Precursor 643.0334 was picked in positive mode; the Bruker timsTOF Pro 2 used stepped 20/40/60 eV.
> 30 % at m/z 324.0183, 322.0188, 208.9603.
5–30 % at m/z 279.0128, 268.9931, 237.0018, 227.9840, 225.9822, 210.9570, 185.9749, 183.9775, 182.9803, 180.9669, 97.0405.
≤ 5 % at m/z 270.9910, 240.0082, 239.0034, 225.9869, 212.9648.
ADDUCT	[2M+H]+
FORMULA	C13H12BrN3O2
SMILES	N#CCCN1C(=O)CC(c2cccc(Br)c2)NC1=O
